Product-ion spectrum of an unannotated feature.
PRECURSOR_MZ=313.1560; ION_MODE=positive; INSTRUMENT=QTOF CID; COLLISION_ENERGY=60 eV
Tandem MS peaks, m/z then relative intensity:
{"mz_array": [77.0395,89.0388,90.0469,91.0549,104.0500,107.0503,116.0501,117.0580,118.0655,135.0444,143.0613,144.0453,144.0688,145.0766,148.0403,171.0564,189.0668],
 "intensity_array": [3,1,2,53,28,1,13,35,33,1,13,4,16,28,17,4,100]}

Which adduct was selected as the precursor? [M+H]+
Precursor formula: C18H21N2O3+
Are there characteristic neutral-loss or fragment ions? 77.0395 = phenyl
Elemental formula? C18H20N2O3
2D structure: C1(OC(=O)c2ccc(-n3ccnc3)cc2)C2CCOC2C1(C)C
